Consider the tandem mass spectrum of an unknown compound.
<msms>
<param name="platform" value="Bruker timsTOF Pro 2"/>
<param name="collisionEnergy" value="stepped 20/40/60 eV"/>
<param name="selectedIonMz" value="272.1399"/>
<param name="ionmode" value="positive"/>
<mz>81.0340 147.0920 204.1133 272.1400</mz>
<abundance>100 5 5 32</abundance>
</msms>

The [M+H]+ assignment implies a neutral mass of 272.1399 - 1.0073 = 271.1326 Da.
10 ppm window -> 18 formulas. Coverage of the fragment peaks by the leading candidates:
C15H17N3O2 +2.0 ppm, 100%
C13H22NO3P -4.1 ppm, 100%
C14H22ClNO2 -4.7 ppm, 100%
C10H18ClN7 +5.2 ppm, 100%
No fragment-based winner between C15H17N3O2 and C10H18ClN7; C15H17N3O2 is assigned (+2.0 ppm, RDBE 9).
Fragments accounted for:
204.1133 C11H14N3O+, loss of C4H4O
147.0920 C9H11N2+, loss of C6H7NO2
81.0340 C5H5O+, loss of C10H13N3O
Bond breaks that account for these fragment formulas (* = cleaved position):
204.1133 *CNC1CCCN(c2cccnc2)C1=O
81.0340 *Cc1ccco1
Note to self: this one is O=C1C(NCc2ccco2)CCCN1c1cccnc1, C15H17N3O2.
